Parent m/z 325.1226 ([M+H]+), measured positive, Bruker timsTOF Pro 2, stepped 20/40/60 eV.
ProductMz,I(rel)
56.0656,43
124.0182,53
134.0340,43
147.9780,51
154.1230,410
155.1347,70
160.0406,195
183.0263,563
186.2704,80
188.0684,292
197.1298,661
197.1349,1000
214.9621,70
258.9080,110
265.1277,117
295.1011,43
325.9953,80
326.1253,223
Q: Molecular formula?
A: C15H20N2O4S
Q: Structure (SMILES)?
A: O=S(=O)(NC(CC(=O)O)CC(C)(C)C)c1ccc(C#N)cc1
